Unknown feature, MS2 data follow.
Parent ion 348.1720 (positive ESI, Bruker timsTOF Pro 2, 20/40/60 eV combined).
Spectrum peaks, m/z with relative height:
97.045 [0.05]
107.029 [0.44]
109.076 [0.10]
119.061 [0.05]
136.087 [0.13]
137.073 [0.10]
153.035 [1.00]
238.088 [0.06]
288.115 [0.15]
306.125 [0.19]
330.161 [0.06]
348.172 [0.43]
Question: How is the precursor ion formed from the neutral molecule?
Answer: [M+H]+
Question: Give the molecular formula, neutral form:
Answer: C18H22FN3O3
Question: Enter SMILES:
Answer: CC(C)n1nccc1C1OCCC1NC(=O)c1ccc(CO)c(F)c1
